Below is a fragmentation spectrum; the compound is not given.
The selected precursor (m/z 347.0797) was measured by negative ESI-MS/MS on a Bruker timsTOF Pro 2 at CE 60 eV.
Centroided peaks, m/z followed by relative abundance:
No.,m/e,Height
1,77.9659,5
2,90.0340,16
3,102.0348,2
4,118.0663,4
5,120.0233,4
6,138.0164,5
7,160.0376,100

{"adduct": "[M-H]-", "formula": "C13H15F3N4O2S", "name": "1-ethyl-N-{2-[5-(trifluoromethyl)pyridin-2-yl]ethyl}-1H-pyrazole-4-sulfonamide", "smiles": "CCn1cc(S(=O)(=O)NCCc2ccc(C(F)(F)F)cn2)cn1"}
